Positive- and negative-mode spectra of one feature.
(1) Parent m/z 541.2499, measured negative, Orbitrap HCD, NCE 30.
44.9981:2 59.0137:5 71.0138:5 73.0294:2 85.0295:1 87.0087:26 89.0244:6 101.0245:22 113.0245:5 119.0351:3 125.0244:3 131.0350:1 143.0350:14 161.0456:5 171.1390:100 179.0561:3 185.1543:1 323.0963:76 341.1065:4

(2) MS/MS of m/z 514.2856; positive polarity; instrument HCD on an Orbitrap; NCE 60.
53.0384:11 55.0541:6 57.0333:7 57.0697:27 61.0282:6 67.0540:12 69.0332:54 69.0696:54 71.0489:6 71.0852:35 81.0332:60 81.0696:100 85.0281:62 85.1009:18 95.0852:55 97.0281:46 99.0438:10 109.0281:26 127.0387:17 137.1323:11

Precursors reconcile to 496.2517 from 541.2499 as [M+HCOO]-; 496.2518 from 514.2856 as [M+NH4]+.
- Formula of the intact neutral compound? C22H40O12
- Assign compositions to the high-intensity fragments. from the [M+NH4]+ precursor, 95.0852 C7H11+, 85.0281 C4H5O2+, 81.0696 C6H9+, 81.0332 C5H5O+, 69.0332 C4H5O+
- Enter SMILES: CC(C)CCCCCCC(=O)OCC1OC(OC2OC(CO)C(O)C(O)C2O)C(O)C(O)C1O
